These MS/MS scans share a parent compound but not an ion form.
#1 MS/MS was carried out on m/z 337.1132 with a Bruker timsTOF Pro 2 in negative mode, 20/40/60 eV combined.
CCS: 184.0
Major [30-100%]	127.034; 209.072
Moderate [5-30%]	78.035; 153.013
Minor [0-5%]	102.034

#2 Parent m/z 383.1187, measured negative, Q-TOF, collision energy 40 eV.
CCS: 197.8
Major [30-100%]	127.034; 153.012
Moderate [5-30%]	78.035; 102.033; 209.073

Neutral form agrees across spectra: 338.1205 from 337.1132 as [M-H]-, 338.1205 from 383.1187 as [M+HCOO]-.
Question: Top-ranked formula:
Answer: C18H18N4OS
Question: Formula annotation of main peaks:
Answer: from the [M-H]- precursor, 209.072 C13H9N2O-; 153.013 C6H5N2OS-; 127.034 C5H7N2S-; 78.035 C5H4N-
Question: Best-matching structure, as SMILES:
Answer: c1ccccc1C(NC(=O)NCc1csc(C)n1)c1ccncc1
Question: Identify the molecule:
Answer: 3-[(2-methyl-1,3-thiazol-4-yl)methyl]-1-[phenyl(pyridin-4-yl)methyl]urea
